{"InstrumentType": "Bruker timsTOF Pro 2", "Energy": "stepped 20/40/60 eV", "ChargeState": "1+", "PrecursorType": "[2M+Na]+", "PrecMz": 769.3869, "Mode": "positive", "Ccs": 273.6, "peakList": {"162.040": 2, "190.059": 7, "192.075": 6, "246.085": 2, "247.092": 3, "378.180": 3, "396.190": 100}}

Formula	C20H27N3O4
Fragments	396.190 C20H27N3NaO4+; 192.075 C7H11N3NaO2+; 190.059 C7H9N3NaO2+
Smiles	CC(C)(C)c1ccc(OC(C)C(=O)N(C)CC(=O)Nc2cc(C)on2)cc1
